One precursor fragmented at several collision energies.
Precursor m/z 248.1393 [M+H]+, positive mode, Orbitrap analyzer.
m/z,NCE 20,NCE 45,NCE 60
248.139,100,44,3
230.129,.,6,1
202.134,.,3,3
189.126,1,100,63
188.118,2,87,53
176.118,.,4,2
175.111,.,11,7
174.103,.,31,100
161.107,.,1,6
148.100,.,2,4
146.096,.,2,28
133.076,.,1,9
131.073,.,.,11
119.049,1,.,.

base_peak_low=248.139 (C13H18N3O2+); base_peak_high=174.103 (C10H12N3+)
Fragments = 189.126 C11H15N3+, 188.118 C11H14N3+, 175.111 C10H13N3+, 174.103 C10H12N3+
Formula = C13H17N3O2
Smiles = Cc1nc2c(c(C)nn2C)c(C)c1CCC(=O)O
